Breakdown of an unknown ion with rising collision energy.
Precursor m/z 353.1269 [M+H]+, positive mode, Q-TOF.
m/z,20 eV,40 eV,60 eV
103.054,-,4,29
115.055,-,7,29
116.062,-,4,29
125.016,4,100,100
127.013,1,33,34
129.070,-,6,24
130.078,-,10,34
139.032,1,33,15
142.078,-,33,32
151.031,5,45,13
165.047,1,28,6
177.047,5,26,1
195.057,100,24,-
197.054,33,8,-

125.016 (C7H6Cl+) becomes the base peak at high energy, while 195.057 (C11H12ClO+) holds that role at low energy.
FRAGMENTS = 195.057 C11H12ClO+; 177.047 C11H10Cl+; 165.047 C10H10Cl+; 151.031 C9H8Cl+; 142.078 C11H10+; 139.032 C8H8Cl+; 130.078 C10H10+; 129.070 C10H9+
FORMULA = C17H21ClN2O4
SMILES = NC(=O)C1CN(C(=O)C2(c3ccccc3Cl)CCOCC2)CCO1
NAME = 4-[4-(2-chlorophenyl)oxane-4-carbonyl]morpholine-2-carboxamide
